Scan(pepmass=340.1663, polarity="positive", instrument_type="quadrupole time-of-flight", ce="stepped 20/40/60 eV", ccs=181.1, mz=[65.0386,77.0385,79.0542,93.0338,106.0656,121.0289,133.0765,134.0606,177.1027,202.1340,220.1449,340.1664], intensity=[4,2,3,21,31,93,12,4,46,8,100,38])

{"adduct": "[M+H]+", "formula": "C19H21N3O3", "name": "4-[4-(4-ethylpyridine-2-carbonyl)piperazine-1-carbonyl]phenol", "smiles": "CCc1ccnc(C(=O)N2CCN(C(=O)c3ccc(O)cc3)CC2)c1"}
